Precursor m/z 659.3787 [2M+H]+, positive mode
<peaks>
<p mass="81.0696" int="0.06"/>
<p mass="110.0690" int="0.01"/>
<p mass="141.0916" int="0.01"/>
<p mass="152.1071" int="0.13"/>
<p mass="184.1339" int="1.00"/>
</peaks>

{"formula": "C17H23N5O2", "fragments": "184.1339 C10H18NO2+; 152.1071 C9H14NO+; 81.0696 C6H9+", "groups": "ester, methoxy, secondary amine, benzene ring", "smiles": "C1CC(C(=O)OC)CCC1NC(C)c1nnnn1-c1ccccc1", "name": "methyl 4-{[1-(1-phenyl-1H-1,2,3,4-tetrazol-5-yl)ethyl]amino}cyclohexane-1-carboxylate", "instrument": "Bruker timsTOF Pro 2", "collision_energy": "60 eV", "ccs": "248.8"}
